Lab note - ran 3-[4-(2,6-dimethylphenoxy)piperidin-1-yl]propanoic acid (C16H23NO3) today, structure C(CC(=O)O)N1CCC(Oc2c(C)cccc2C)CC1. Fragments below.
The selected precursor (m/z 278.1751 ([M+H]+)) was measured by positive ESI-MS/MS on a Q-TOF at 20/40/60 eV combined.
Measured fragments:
STRONG [>30%]	278.176 156.102 98.097
MEDIUM [5-30%]	218.154 128.071 96.081 85.089 84.081
CCS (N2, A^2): 168.4
